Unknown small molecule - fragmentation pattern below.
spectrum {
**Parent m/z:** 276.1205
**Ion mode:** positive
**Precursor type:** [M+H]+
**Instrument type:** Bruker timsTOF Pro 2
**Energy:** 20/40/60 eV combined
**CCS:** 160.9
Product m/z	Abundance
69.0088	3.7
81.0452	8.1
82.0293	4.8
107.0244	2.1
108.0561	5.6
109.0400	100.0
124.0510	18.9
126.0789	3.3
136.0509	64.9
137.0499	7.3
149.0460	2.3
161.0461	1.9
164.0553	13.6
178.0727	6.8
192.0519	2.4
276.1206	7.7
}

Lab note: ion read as [M+H]+, so M = 276.1205 - 1.0073 = 275.1132 Da.
There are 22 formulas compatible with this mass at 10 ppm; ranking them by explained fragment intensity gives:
C11H13N7O2 +0.5 ppm, 97%
C9H12F3N7 +9.4 ppm, 97%
C8H14FN7O3 -3.6 ppm, 89%
C9H18N5O3P -5.5 ppm, 89%
C12H22NO2PS +8.5 ppm, 89%
C11H13N7O2 and C9H12F3N7 tie on the fragments. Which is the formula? C11H13N7O2 (+0.5 ppm, RDBE 9).
Product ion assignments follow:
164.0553 C6H6N5O+, loss of C5H8N2O
109.0400 C5H5N2O+, loss of C6H9N5O
82.0293 C4H4NO+, loss of C7H10N6O
81.0452 C4H5N2+, loss of C7H9N5O2
69.0088 C2HN2O+, loss of C9H13N5O
Candidate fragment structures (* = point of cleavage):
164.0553 *Cn1nnc2c(cnn2C)c1=O
109.0400 *c1nc(C(C)C)no1
69.0088 *c1noc(*)n1
Confirmed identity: 7-methyl-3-{[3-(propan-2-yl)-1,2,4-oxadiazol-5-yl]methyl}-3H,4H,7H-pyrazolo[3,4-d][1,2,3]triazin-4-one, C11H13N7O2, CC(C)c1noc(Cn2nnc3c(cnn3C)c2=O)n1
